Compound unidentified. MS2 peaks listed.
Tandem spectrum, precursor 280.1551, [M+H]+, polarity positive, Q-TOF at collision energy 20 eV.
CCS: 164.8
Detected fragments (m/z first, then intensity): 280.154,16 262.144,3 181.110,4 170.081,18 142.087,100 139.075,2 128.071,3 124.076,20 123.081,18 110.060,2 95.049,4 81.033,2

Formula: C15H21NO4
Smiles: CCc1ccc(C2COCCN2CC2CC2C(=O)O)o1
